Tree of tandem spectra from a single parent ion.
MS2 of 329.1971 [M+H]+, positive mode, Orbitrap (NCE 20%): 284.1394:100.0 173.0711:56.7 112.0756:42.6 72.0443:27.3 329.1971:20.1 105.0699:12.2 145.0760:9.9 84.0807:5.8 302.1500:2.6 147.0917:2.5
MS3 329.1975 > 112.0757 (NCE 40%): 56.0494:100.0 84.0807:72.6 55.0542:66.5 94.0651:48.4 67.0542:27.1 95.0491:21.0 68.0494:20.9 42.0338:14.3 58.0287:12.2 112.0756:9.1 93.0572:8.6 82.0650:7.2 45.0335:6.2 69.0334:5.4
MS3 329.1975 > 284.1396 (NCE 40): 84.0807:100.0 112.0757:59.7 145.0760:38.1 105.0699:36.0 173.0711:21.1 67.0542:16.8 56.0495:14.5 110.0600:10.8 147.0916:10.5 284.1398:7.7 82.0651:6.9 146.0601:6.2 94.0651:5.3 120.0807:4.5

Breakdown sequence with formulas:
C18H25N4O2+ -(C12H15N3O)-> C6H10NO+
C18H25N4O2+ -(C2H7N)-> C16H18N3O2+
Formula: C18H24N4O2
Smiles: Cc1ccccc1Cc1noc(C2CCN(C(=O)N(C)C)CC2)n1
